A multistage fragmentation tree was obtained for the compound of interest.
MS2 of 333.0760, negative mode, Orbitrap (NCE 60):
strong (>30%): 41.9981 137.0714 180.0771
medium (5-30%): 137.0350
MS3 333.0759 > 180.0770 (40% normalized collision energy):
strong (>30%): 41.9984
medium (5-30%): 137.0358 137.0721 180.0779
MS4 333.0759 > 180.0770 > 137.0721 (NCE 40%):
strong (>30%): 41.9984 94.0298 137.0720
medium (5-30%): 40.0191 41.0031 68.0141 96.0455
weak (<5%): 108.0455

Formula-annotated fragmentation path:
C15H14ClN4O3- -(C7H4ClNO)-> C8H10N3O2- -(CHNO)-> C7H9N2O-
{"adduct": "[M-H]-", "formula": "C15H15ClN4O3", "smiles": "c1c(C2CCN(C(=O)Nc3ccccc3Cl)C2)[nH]c(=O)[nH]c1=O"}
